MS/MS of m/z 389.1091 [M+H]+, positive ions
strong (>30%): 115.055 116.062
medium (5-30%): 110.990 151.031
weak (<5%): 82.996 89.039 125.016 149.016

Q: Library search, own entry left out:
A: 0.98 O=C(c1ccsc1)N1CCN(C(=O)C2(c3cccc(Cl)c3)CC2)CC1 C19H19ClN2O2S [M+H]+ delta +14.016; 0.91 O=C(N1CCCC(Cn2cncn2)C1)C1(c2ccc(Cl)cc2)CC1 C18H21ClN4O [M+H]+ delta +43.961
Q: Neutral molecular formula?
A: C20H21ClN2O2S
Q: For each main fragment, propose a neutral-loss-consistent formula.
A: 116.062 C9H8+; 115.055 C9H7+; 110.990 C5H3OS+
Q: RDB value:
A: 11
Q: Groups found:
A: amide, benzene ring, thiophene, aryl chloride
Q: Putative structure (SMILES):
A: O=C(c1ccsc1)N1CCCN(C(=O)C2(c3cccc(Cl)c3)CC2)CC1
Q: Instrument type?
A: Bruker timsTOF Pro 2
Q: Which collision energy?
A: 60 eV
Q: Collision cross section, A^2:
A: 179.6
